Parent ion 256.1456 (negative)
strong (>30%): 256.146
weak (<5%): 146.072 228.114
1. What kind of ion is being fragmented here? [M-H]-
2. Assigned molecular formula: C15H19N3O
3. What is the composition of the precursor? C15H18N3O-
4. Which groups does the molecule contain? amide, pyridine, imidazole
5. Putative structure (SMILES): Cc1cccn2c(NC(=O)C(C)C3CCC3)cnc12
6. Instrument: Orbitrap ID-X
7. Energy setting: 20% (normalized)
